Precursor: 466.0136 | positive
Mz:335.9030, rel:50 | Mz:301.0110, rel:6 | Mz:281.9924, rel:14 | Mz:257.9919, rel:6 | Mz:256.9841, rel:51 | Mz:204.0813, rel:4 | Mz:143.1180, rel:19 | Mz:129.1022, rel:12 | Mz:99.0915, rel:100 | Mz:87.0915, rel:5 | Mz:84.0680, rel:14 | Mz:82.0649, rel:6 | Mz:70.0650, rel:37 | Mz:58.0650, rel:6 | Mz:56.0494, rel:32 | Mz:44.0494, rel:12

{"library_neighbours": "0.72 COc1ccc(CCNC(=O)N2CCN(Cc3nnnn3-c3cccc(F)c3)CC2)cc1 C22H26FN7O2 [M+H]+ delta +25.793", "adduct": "[M+H]+", "formula": "C19H21Br2N3O", "precursor_ion": "C19H22Br2N3O+", "fragments": "335.9030 C13H8Br2N+, 256.9841 C13H8BrN+, 99.0915 C5H11N2+, 70.0650 C4H8N+, 56.0494 C3H6N+", "rdbe": "10", "class": "Benzenoids > Benzene and substituted derivatives > Biphenyls and derivatives", "smiles": "OC(CN1CCNCC1)Cn1c2ccc(Br)cc2c2cc(Br)ccc21", "instrument": "Orbitrap ID-X", "collision_energy": "60% (normalized)"}
